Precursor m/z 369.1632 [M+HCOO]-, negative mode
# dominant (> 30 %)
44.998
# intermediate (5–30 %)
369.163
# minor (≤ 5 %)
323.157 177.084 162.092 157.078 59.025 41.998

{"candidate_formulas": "C17H22F2N2O2 (+0.2 ppm), C7H20F4N8O2 (+1.4 ppm), C10H22F2N8S (-1.9 ppm), C15H27F2O3P (-4.9 ppm); 18 CHNOPSFCl formulas within 5 ppm", "formula": "C17H22F2N2O2", "neutral_losses": "CH2O2 (formic acid from the adduct) to 323.157", "diagnostic_ions": "41.998 = cyanate", "smiles": "O=C(NCC1CCOc2ccccc21)NC1CCC(F)(F)CC1", "instrument": "Orbitrap ID-X, MSn scans merged into one pseudo-MS2", "collision_energy": "merged NCE 15/20/40/60"}
